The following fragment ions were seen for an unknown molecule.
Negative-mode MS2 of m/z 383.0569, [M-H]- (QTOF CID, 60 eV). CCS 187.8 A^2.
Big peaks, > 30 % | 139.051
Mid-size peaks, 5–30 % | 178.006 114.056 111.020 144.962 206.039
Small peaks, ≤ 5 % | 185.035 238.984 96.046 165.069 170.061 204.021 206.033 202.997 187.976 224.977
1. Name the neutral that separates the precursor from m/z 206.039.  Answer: C6H8ClNO3
2. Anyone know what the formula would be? C17H18Cl2N2O4
3. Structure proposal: O=C(NCC1(C(=O)O)CC1)C1CCCN1C(=O)c1cc(Cl)cc(Cl)c1
4. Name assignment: 1-({[1-(3,5-dichlorobenzoyl)pyrrolidin-2-yl]formamido}methyl)cyclopropane-1-carboxylic acid
